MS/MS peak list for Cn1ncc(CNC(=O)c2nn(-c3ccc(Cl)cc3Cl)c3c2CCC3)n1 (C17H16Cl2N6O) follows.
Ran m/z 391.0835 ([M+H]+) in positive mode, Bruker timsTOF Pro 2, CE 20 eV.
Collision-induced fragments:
96.056:15;
279.009:100;
294.020:8;
297.019:3;
348.079:10;
373.073:9;
391.084:90
